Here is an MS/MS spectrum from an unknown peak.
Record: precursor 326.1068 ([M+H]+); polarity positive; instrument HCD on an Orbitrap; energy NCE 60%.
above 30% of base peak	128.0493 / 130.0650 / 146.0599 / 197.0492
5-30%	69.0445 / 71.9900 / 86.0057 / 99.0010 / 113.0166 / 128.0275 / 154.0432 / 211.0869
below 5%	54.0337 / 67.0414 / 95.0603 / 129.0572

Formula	C16H15N5OS
Smiles	N(C(=O)c1ccc2ccccc2n1)C1CN(c2nnc(C)s2)C1
